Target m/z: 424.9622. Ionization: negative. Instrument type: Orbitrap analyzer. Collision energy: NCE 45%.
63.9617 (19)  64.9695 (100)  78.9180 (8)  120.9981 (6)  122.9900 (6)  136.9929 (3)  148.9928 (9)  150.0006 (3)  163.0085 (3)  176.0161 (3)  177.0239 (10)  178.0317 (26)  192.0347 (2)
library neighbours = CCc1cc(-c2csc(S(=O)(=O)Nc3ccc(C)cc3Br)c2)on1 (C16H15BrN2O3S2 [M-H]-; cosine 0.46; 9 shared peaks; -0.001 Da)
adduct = [M-H]-
formula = C16H15BrN2O3S2
class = Halobenzenes
smiles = c1cc(Br)ccc1CNS(=O)(=O)c1cc(-c2cc(CC)no2)cs1
